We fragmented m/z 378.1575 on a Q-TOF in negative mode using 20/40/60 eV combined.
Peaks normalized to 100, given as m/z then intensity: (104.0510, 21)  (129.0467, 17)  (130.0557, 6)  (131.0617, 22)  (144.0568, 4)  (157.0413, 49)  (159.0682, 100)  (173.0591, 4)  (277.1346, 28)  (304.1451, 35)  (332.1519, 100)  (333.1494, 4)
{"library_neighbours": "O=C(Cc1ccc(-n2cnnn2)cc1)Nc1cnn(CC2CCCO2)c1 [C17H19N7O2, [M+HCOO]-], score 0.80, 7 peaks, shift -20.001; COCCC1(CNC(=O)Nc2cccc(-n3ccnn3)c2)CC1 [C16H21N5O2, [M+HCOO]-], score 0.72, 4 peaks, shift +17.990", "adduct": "[M+HCOO]-", "candidate_formulas": "C19H19N5O (+1.0 ppm), C15H24FNO6 (+1.6 ppm), C15H27NO5S (-5.1 ppm), C11H26ClF2N5S (+8.2 ppm), C10H22F3N5O4 (-9.3 ppm); 37 CHNOPSFCl formulas within 10 ppm", "formula": "C19H19N5O", "neutral_losses": "CH2O2 (formic acid from the adduct) to 332.1519", "groups": "amide, benzene ring", "name": "N-[(2-phenylcyclopropyl)methyl]-2-[4-(1H-1,2,3,4-tetrazol-1-yl)phenyl]acetamide", "smiles": "O=C(Cc1ccc(-n2cnnn2)cc1)NCC1CC1c1ccccc1"}
